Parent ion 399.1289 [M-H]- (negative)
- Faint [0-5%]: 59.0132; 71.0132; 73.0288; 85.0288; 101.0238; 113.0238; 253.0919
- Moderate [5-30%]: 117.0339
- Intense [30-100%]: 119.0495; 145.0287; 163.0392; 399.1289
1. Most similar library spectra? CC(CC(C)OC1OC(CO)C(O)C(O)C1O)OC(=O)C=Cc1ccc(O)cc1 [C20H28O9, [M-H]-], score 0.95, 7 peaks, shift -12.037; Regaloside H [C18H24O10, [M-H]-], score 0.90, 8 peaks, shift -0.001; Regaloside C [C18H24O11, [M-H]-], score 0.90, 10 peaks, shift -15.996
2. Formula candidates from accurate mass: C17H25ClF4N2S (-0.3 ppm), C18H24O10 (-1.9 ppm), C13H21N8O5P (-2.7 ppm); 81 CHNOPSFCl formulas within 5 ppm
3. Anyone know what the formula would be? C18H24O10
4. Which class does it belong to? Lipids and lipid-like molecules / Glycerolipids
5. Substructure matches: ester; phenol; alcohol; glycoside; benzene ring
6. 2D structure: O=C(C=Cc1ccc(O)cc1)OCC(O)COC1OC(CO)C(O)C(O)C1O
7. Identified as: Regaloside A
8. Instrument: Orbitrap ID-X
9. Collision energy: stepped or merged NCE 20/30/60
